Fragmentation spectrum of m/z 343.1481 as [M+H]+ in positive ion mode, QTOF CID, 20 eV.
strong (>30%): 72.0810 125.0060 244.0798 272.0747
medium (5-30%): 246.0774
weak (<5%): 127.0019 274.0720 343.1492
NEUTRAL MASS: 342.1402
FORMULA: C19H22N2O2S
GROUPS: amide, benzene ring, pyrrolidine, thiophene
SMILES: Cc1ccsc1C(=O)NC(Cc1ccccc1)C(=O)N1CCCC1
